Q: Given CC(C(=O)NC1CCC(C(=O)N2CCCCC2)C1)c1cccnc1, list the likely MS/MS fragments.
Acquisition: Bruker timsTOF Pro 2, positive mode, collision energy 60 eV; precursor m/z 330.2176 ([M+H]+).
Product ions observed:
HIGH, >30%: 106.0656, 134.0605
MID, 5-30%: 69.0703, 77.0389, 78.0340, 79.0545, 86.0966, 112.0761
LOW, <5%: 80.0498, 105.0708, 118.0521, 133.0769, 133.1019
